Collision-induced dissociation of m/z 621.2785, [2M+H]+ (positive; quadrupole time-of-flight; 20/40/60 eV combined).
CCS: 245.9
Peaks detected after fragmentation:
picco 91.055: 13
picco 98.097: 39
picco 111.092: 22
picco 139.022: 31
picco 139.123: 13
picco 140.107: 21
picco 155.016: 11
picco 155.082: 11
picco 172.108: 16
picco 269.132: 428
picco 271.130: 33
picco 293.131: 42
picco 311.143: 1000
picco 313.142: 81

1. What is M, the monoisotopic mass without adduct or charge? 310.1351
2. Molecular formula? C15H22N2O3S
3. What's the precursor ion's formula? C30H45N4O6S2+
4. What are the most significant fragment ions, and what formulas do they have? 311.143 C15H23N2O3S+, 293.131 C15H21N2O2S+, 139.022 C7H7OS+, 98.097 C6H12N+
5. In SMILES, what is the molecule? CC(=O)N1CCCC(CNS(=O)(=O)c2ccc(C)cc2)C1
6. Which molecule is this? N-[(1-acetylpiperidin-3-yl)methyl]-4-methylbenzene-1-sulfonamide
